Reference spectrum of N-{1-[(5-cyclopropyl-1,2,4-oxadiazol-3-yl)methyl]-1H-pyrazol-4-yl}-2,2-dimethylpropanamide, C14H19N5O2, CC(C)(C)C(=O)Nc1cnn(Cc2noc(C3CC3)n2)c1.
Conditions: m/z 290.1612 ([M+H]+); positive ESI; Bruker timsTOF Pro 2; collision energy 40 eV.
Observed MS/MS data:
**dominant (> 30 %)** 137.071 [C7H9N2O+] / 168.113 [C8H14N3O+] / 180.113 [C9H14N3O+] / 222.135 [C10H16N5O+]
**intermediate (5–30 %)** 68.050 [C4H6N+] / 69.034 [C4H5O+] / 69.045 [C3H5N2+] / 84.056 [C3H6N3+] / 95.024 [C4H3N2O+] / 96.056 [C4H6N3+] / 97.040 [C4H5N2O+] / 111.067 / 121.051 [C5H5N4+] / 124.051 [C5H6N3O+] / 125.084 / 151.087 [C8H11N2O+] / 152.093 / 153.103
**minor (≤ 5 %)** 123.056 [C6H7N2O+] / 148.063 [C6H6N5+]
